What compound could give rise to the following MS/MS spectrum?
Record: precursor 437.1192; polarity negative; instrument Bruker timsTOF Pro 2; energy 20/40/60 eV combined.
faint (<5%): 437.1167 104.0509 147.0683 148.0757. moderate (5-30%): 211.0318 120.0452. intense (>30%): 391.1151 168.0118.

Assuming [M+HCOO]-, subtracting the adduct gives 437.1192 - 44.9982 = 392.1210 Da for the neutral.
Mass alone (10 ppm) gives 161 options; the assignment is C19H21FN2O4S, error +1.0 ppm, RDBE 10.
Subformula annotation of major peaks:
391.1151 C19H20FN2O4S-, loss of formic acid from the adduct (CH2O2)
168.0118 C7H6NO2S-, loss of C13H16FNO4
148.0757 C9H10NO-, loss of C11H12FNO5S
104.0509 C7H6N-, loss of C13H16FNO6S
Matched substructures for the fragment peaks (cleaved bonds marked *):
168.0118 *NCc1ccc(S(*)(=O)=O)cc1
148.0757 *c1ccc(CNC(C)=O)cc1
104.0509 *NCc1ccc(*)cc1
So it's CC(=O)NCc1ccc(S(=O)(=O)N2CCOCC2c2cccc(F)c2)cc1, which fits C19H21FN2O4S.
